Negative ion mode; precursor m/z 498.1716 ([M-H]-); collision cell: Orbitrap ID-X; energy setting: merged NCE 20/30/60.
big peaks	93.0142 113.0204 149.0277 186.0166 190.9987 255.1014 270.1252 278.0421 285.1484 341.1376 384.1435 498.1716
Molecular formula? C27H27F2NO6. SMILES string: CCOCc1cc(OC)c(-c2ccc(CC(NC(=O)c3c(F)cccc3F)C(=O)O)cc2)c(OC)c1. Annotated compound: Firategrast.
